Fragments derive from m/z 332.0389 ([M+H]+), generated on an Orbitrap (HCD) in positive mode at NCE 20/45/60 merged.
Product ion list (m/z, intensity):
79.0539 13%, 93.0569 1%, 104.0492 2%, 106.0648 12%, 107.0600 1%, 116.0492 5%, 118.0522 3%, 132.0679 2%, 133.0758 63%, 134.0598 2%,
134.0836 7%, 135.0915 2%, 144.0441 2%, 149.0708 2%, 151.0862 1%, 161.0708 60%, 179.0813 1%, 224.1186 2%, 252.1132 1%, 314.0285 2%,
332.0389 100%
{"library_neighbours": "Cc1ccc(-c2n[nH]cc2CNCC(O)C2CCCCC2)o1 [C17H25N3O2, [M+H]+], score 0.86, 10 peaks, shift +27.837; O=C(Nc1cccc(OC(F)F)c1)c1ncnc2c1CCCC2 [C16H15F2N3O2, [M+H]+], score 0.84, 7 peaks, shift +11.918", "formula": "C15H14BrN3O", "fragments": "161.0708 C9H9N2O+; 134.0836 C8H10N2+; 133.0758 C8H9N2+; 116.0492 C8H6N+; 79.0539 C6H7+", "smiles": "O=C(Nc1ccccc1Br)c1ncnc2c1CCCC2", "name": "N-(2-Bromophenyl)-5,6,7,8-tetrahydroquinazoline-4-carboxamide"}
